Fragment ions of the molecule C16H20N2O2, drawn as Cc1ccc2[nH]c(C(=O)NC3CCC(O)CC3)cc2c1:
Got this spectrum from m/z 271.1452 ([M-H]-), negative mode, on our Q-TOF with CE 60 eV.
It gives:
```text
picco 114.035: 0.08 = C8H4N-
picco 115.043: 0.13 = C8H5N-
picco 129.058: 0.34 = C9H7N-
picco 130.066: 1.00 = C9H8N-
```
CCS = 175.1
